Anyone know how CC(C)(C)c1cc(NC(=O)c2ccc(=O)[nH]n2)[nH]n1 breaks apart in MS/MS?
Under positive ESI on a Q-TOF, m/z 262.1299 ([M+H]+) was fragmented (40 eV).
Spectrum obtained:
84.056	11	C3H6N3+
95.024	23	C4H3N2O+
97.040	9	C4H5N2O+
110.036	5	C4H4N3O+
123.019	32	C5H3N2O2+
140.119	36	C7H14N3+
160.051	3
166.098	30	C8H12N3O+
173.096	6
174.103	14
188.057	14	C8H6N5O+
189.090	6
200.083	12
201.090	6
215.106	7
216.113	7
228.089	5	C11H10N5O+
229.097	10	C11H11N5O+
244.120	100	C12H14N5O+
